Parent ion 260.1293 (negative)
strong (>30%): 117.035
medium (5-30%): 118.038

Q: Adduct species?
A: [M-H]-
Q: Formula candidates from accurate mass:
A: C15H19NO3 (+0.3 ppm), C13H21F2NS (+1.1 ppm), C10H20ClN5O (+3.6 ppm), C9H20N5O2P (+4.3 ppm), C13H16FN5 (-9.2 ppm); 10 CHNOPSFCl formulas within 10 ppm
Q: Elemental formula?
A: C15H19NO3
Q: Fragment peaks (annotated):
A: 117.035 C8H5O-
Q: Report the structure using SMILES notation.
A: CCC(C)(CCO)NC(=O)c1coc2ccccc12
Q: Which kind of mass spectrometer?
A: Bruker timsTOF Pro 2
Q: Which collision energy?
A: 40 eV
Q: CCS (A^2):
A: 161.8
